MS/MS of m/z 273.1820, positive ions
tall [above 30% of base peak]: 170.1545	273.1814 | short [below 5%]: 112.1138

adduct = [M+H]+
formula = C13H24N2O4
precursor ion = C13H25N2O4+
fragments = 170.1545 C10H20NO+
smiles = CC1CN(C(C(=O)NCC(=O)O)C(C)C)CC(C)O1
instrument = Bruker timsTOF Pro 2
collision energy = 20 eV
